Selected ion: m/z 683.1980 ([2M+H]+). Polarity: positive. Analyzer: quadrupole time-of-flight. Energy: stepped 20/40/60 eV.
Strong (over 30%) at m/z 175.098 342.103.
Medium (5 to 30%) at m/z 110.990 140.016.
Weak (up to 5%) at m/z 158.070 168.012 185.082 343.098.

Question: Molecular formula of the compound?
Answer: C16H15N5O2S
Question: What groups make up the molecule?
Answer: amide, pyridine, thiophene, pyrazole
Question: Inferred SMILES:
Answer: O=C(CNC(=O)c1ccsc1)Nc1cnn(Cc2ccccn2)c1
